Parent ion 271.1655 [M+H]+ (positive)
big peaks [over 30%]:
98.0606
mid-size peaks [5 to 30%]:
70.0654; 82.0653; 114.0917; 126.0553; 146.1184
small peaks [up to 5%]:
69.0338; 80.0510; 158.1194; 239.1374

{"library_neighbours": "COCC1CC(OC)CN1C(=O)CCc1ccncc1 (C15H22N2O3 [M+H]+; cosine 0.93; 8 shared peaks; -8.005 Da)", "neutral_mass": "270.1580", "candidate_formulas": "C13H22N2O4 (+1.0 ppm), C11H24F2N2OS (+1.8 ppm), C16H21F3 (-4.9 ppm), C13H25ClF2O (+7.5 ppm); 12 CHNOPSFCl formulas within 10 ppm", "formula": "C13H22N2O4", "precursor_ion": "C13H23N2O4+", "rdbe": "4", "smiles": "COCC1CC(OC)CN1C(=O)CN1CCCC1=O", "instrument": "Bruker timsTOF Pro 2", "collision_energy": "40 eV", "ccs": "158.8"}
